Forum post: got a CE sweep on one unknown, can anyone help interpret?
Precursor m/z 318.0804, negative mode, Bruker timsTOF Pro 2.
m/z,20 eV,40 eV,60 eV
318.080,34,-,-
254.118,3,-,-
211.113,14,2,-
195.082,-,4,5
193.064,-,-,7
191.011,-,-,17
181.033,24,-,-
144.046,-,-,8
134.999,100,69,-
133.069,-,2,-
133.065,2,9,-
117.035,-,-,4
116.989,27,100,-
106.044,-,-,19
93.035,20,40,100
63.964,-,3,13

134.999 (C3H5NO3S-) dominates at low energy and 93.035 (C6H5O-) at high energy.
Q: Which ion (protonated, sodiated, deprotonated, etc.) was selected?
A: [M-H]-
Q: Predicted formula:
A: C16H17NO4S
Q: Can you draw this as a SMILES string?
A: CC(C(N)=O)S(=O)(=O)Cc1ccccc1Oc1ccccc1
